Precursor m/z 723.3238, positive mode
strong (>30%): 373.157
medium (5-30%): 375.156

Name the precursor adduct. [2M+Na]+
Determine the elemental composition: C18H26N2O3S
Which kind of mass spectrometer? Bruker timsTOF Pro 2
Energy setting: 40 eV
CCS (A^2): 261.3
